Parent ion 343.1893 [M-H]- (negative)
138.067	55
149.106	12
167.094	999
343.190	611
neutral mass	344.1961
formula	C17H24N6O2
fragments	167.094 C7H11N4O-; 138.067 C6H8N3O-
name	5-[1-(5-cyclopropyl-1-propyl-1H-pyrazole-4-carbonyl)piperidin-3-yl]-2,3-dihydro-1H-1,2,4-triazol-3-one
smiles	CCCn1ncc(C(=O)N2CCCC(c3nc(=O)[nH][nH]3)C2)c1C1CC1
instrument	Bruker timsTOF Pro 2
collision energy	40 eV
ccs	179.0
